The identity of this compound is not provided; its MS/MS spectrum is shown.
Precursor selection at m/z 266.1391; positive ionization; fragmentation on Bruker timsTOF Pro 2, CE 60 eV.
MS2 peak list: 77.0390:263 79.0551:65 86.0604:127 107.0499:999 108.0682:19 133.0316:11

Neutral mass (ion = [M+H]+): 266.1391 - 1.0073 = 265.1318 Da.
Considering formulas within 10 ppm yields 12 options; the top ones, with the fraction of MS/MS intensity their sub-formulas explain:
C14H19NO4 +1.6 ppm, 98%
C11H20FNO5 -2.7 ppm, 80%
C7H16FN7O3 +7.4 ppm, 82%
C12H16FN5O -7.8 ppm, 100%
Result: C14H19NO4 (+1.6 ppm, RDBE 6). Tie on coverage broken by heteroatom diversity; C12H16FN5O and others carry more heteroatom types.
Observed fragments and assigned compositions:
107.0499 C7H7O+, loss of C7H13NO3; hydroxybenzyl
86.0604 C4H8NO+, loss of C10H12O3
79.0551 C6H7+, loss of C8H13NO4
77.0390 C6H5+, loss of C8H15NO4; phenyl
Pieces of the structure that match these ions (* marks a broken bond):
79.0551 *c1ccc(*)cc1
77.0390 *c1ccc(*)cc1
Thus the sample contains 4-[2-(4-ethoxyphenyl)acetamido]butanoic acid (C14H19NO4), drawn as CCOc1ccc(CC(=O)NCCCC(=O)O)cc1.
